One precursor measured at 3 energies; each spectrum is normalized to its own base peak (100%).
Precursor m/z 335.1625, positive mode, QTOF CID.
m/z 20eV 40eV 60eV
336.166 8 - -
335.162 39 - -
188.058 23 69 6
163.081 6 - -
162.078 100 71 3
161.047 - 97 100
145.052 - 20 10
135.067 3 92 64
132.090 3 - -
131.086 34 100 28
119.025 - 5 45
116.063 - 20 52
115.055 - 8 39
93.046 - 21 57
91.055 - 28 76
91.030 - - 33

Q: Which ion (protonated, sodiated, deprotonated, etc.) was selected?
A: [M+H]+
Q: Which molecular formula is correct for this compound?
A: C18H18N6O
Q: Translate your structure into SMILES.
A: O=C(NCc1ccc(C2CC2)cc1)Nc1cccnc1-n1cncn1
